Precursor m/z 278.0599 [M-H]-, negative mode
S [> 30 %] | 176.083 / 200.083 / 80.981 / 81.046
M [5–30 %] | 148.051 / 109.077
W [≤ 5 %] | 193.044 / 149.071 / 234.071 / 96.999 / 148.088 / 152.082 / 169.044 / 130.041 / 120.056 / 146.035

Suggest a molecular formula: C12H13N3O3S
What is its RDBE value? 8
What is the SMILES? CCn1nc(C)cc1C(=O)Nc1cc(C(=O)O)cs1
Instrument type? Bruker timsTOF Pro 2
Energy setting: 40 eV
CCS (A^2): 164.7
